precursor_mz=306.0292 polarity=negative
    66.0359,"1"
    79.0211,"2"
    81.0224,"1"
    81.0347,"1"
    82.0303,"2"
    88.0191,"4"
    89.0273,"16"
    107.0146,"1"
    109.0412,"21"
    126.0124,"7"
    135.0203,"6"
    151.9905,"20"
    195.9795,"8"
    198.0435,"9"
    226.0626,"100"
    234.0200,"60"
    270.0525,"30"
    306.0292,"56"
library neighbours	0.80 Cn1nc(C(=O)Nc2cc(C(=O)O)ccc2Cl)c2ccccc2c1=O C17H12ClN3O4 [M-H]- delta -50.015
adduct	[M-H]-
candidate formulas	C13H10ClN3O4 (+1.6 ppm), C6H12F3N5O2S2 (-6.4 ppm), C7H19ClN3O2PS2 (+6.5 ppm); 67 CHNOPSFCl formulas within 10 ppm
formula	C13H10ClN3O4
groups	carboxylic acid, amide, benzene ring, aryl chloride
smiles	Cn1nc(C(=O)Nc2cc(C(=O)O)ccc2Cl)ccc1=O
name	4-chloro-3-(1-methyl-6-oxo-1,6-dihydropyridazine-3-amido)benzoic acid
instrument	Bruker timsTOF Pro 2
collision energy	stepped 20/40/60 eV
ccs	168.8
